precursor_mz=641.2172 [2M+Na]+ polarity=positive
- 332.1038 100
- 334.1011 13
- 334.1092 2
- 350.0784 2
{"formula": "C16H20ClNO3", "instrument": "Bruker timsTOF Pro 2", "collision_energy": "20/40/60 eV combined", "ccs": "233.4"}
